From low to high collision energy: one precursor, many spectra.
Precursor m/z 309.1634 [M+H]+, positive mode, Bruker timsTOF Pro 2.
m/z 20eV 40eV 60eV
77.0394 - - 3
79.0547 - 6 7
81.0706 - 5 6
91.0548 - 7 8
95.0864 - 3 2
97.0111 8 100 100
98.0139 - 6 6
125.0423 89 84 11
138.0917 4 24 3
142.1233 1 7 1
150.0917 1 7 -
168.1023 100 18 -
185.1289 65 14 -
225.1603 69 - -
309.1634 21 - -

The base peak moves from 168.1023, C9H14NO2+, at the lowest energy to 97.0111, C5H5S+, at the highest.
Which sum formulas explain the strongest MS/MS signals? 225.1603 C12H21N2O2+, 185.1289 C9H17N2O2+, 168.1023 C9H14NO2+, 138.0917 C8H12NO+, 125.0423 C7H9S+, 97.0111 C5H5S+. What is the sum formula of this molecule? C16H24N2O2S. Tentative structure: CCC(NC(=O)N1CCC2(CCOCC2)C1)c1cccs1. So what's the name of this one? N-[1-(thiophen-2-yl)propyl]-8-oxa-2-azaspiro[4.5]decane-2-carboxamide.
